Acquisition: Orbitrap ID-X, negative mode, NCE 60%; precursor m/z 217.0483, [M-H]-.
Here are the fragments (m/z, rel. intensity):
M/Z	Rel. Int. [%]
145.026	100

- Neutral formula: C10H9F3O2
- Write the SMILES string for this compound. CC(C(=O)O)c1ccc(C(F)(F)F)cc1
- Which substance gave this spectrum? 2-[4-(trifluoromethyl)phenyl]propanoic acid
